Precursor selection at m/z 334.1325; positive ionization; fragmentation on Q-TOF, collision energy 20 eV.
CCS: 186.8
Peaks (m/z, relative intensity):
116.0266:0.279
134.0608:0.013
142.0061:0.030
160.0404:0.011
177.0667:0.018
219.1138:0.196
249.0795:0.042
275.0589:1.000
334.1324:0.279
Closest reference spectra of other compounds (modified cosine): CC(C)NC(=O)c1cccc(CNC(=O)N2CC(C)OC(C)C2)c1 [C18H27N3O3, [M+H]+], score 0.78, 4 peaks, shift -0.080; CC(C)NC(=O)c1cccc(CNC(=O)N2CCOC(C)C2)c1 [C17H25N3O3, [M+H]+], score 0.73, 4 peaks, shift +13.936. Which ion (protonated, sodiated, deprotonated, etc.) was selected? [M+H]+. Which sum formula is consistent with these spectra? C17H20ClN3O2. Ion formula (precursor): C17H21ClN3O2+. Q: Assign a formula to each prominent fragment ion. 275.0589 C14H12ClN2O2+; 249.0795 C13H14ClN2O+; 116.0266 C5H7ClN+. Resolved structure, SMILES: Cc1ccc(NC(=O)c2cc(Cl)cn2C)cc1C(=O)NC(C)C. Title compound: 4-chloro-1-methyl-N-{4-methyl-3-[(propan-2-yl)carbamoyl]phenyl}-1H-pyrrole-2-carboxamide.
